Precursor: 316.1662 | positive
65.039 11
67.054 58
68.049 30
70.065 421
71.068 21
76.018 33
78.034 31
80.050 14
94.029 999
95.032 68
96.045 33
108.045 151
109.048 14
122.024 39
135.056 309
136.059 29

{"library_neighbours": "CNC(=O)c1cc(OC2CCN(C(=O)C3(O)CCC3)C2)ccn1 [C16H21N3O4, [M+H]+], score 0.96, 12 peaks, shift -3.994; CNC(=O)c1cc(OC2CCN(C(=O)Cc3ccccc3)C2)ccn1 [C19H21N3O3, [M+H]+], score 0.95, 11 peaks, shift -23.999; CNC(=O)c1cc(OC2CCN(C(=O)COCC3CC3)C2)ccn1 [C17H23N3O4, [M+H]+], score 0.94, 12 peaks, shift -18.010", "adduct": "[M+H]+", "candidate_formulas": "C17H21N3O3 (+2.0 ppm), C10H18FN9O2 (+6.9 ppm), C14H25N3O3S (-8.7 ppm), C10H26N3O6P (+9.5 ppm), C15H20F3N3O (+9.8 ppm); 34 CHNOPSFCl formulas within 10 ppm", "formula": "C17H21N3O3", "fragments": "135.056 C7H7N2O+; 122.024 C6H4NO2+; 108.045 C6H6NO+; 96.045 C5H6NO+; 94.029 C5H4NO+; 76.018 C5H2N+; 70.065 C4H8N+; 67.054 C5H7+", "smiles": "C1(C(=O)N2CCC(Oc3ccnc(C(=O)NC)c3)C2)CC=CC1", "instrument": "Bruker timsTOF Pro 2", "collision_energy": "60 eV", "ccs": "168.7"}
